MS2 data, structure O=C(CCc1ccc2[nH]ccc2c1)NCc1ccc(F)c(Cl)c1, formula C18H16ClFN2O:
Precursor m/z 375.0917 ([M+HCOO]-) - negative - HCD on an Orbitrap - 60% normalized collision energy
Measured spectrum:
**abundant [30-100%]** 44.9977 164.0508 169.0763 [C11H9N2-] 122.0404 [C7H5FN-]
**less abundant [5-30%]** 200.0274 265.0655 157.0216 144.0447 [C9H6NO-] 58.0292 [C2H4NO-] 129.0576 [C9H7N-] 41.9980 [CNO-] 144.0809 [C10H10N-] 142.0653 [C10H8N-] 116.0499 [C8H6N-]
**low abundance [0-5%]** 102.0343 [C7H4N-] 128.9905 [C6H3ClF-] 329.0855 [C18H15ClFN2O-] 309.0786 [C18H14ClN2O-] 117.0339
